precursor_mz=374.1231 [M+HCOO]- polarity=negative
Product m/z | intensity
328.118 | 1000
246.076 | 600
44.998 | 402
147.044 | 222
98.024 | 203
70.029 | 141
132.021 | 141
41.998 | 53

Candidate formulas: C9H18F3N7OS (+1.0 ppm), C16H18F3NO3 (+3.1 ppm), C22H19NS (+3.3 ppm), C18H19NO5 (-4.3 ppm), C14H15F4N5 (-4.4 ppm); 25 CHNOPSFCl formulas within 5 ppm
Provide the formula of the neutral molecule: C18H19NO5
Which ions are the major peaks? 328.118 C18H18NO5-; 246.076 C13H12NO4-; 147.044 C9H7O2-; 98.024 C4H4NO2-; 70.029 C3H4NO-
SMILES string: COc1cccc2cc(C(=O)NCC(C)(O)Cc3ccco3)oc12
MS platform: Orbitrap ID-X
Energy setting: NCE 15/20/60 merged
